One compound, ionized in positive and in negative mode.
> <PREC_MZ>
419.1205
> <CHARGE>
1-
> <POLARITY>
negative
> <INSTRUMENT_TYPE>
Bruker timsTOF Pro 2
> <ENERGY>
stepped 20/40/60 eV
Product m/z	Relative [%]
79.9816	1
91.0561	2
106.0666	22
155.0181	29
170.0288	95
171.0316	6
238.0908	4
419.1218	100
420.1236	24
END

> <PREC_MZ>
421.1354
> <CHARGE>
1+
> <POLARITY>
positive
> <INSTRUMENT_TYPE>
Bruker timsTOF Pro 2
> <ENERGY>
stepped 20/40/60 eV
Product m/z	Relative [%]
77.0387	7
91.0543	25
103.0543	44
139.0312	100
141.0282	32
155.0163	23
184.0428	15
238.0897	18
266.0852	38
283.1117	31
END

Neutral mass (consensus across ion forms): 420.1278 from 419.1205 as [M-H]-, 420.1281 from 421.1354 as [M+H]+
Suggest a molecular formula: C21H25ClN2O3S
MS2 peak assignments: from the [M-H]- precursor, 238.0908 C12H16NO2S-; 170.0288 C7H8NO2S-; 155.0181 C7H7O2S-; 106.0666 C7H8N-
Give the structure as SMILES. Cc1ccc(S(=O)(=O)N2CCC(C(=O)NC(C)c3ccc(Cl)cc3)CC2)cc1
